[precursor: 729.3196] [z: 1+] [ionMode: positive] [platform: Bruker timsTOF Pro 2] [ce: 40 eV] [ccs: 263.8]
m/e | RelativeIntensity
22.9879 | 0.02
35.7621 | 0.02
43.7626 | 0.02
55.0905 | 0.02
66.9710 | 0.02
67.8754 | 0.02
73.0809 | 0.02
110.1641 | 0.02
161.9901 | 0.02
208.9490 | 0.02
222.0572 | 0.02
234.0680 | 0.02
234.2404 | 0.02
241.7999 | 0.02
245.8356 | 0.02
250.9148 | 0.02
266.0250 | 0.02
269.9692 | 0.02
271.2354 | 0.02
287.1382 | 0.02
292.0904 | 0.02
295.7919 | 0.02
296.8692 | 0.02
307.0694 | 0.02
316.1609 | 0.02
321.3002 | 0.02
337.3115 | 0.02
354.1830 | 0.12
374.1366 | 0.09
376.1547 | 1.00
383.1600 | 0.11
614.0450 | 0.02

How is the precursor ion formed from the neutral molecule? [2M+Na]+
What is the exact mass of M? 353.1652
Assigned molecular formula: C19H20FN5O
Precursor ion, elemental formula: C38H40F2N10NaO2+
Annotate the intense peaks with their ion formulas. 376.1547 C19H20FN5NaO+
Assigned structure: O=C(Nc1ccnn1Cc1ccc(F)cc1)c1ccn(C2CCCC2)n1
